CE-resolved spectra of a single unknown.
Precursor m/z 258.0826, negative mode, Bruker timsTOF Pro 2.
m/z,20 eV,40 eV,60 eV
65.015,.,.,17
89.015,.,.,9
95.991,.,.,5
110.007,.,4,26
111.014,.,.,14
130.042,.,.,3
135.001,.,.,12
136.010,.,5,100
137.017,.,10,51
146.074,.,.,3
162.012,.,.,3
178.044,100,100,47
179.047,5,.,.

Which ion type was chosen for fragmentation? [M-H]-. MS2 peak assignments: 178.044 C8H8N3S-; 65.015 C3HN2-. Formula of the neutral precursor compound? C12H13N5S. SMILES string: Cc1nc(NCc2ncc[nH]2)c2c(C)csc2n1.
